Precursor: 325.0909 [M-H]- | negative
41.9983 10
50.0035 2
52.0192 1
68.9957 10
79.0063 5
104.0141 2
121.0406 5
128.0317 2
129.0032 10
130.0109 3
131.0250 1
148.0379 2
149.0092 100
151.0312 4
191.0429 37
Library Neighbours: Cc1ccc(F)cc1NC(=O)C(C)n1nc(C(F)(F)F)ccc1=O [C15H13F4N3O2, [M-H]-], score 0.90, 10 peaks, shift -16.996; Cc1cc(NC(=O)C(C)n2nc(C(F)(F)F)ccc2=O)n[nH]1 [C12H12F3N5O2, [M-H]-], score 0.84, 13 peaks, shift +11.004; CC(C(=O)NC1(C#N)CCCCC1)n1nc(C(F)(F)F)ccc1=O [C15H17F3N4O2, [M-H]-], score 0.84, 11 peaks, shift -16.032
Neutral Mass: 326.0991
Formula: C14H13F3N4O2
Precursor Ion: C14H12F3N4O2-
Smiles: CC(C(=O)NCc1ccncc1)n1nc(C(F)(F)F)ccc1=O
Instrument: Orbitrap ID-X, MSn scans merged into one pseudo-MS2
Collision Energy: merged NCE 15/20/40/60
